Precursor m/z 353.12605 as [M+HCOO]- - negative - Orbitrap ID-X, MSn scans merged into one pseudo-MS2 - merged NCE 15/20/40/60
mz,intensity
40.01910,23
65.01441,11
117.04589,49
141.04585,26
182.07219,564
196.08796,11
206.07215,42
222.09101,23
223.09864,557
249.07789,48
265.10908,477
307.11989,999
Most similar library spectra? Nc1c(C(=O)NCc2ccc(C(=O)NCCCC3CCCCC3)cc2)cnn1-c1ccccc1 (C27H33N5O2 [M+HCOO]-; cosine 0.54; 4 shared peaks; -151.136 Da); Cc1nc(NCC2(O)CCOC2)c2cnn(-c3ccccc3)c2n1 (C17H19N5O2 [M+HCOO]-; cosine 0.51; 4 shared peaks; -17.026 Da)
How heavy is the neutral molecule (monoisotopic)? 308.1273
Formula: C17H16N4O2
Peak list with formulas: 307.11989 C17H15N4O2-; 265.10908 C15H13N4O-; 249.07789 C14H9N4O-; 223.09864 C13H11N4-; 117.04589 C7H5N2-
Annotated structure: c1(NC(C)=O)cc(NC(C)=O)cc(-c2nc3ccccc3[nH]2)c1
